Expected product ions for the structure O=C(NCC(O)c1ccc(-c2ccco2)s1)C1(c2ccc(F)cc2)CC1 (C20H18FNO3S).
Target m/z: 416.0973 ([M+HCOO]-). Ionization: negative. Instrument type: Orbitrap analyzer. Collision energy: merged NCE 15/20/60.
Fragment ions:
41.998 5
44.998 38
56.980 3
84.008 28
149.006 8
220.078 100
370.092 35
